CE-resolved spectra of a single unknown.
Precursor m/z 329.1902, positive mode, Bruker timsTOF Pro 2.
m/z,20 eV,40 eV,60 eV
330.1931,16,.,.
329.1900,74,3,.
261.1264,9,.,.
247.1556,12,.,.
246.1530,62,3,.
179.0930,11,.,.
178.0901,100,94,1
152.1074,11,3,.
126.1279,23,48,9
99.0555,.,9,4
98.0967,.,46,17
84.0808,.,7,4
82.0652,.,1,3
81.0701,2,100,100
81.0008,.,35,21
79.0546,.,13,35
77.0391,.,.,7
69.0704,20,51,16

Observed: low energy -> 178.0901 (C7H16NO2S+) base peak; high energy -> 81.0701 (C6H9+) base peak.
{"adduct": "[M+H]+", "fragments": "178.0901 C7H16NO2S+, 152.1074 C9H14NO+, 126.1279 C8H16N+, 98.0967 C6H12N+, 81.0701 C6H9+, 81.0008 CH5O2S+, 79.0546 C6H7+, 69.0704 C5H9+", "formula": "C16H28N2O3S", "name": "3-cyclopropyl-3-(1-cyclopropylethyl)-1-[(1R,2R)-2-methanesulfonylcyclohexyl]urea", "smiles": "CC(C1CC1)N(C(=O)NC1CCCCC1S(C)(=O)=O)C1CC1"}
